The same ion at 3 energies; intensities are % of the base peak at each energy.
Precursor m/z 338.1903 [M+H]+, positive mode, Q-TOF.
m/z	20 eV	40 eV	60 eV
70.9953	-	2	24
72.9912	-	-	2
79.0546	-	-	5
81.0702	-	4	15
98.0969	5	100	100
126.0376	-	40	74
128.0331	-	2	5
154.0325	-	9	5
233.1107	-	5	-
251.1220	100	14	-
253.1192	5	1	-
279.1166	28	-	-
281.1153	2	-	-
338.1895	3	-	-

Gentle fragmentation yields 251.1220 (C13H19N2OS+) as the main ion, while stronger fragmentation makes 98.0969 (C6H12N+) the main ion.
Note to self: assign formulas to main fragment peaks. 279.1166 C14H19N2O2S+; 251.1220 C13H19N2OS+; 126.0376 C6H8NS+; 98.0969 C6H12N+; 81.0702 C6H9+. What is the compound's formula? C17H27N3O2S. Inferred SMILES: CCCNC(=O)C1(NC(=O)Cc2csc(CC)n2)CCCCC1.
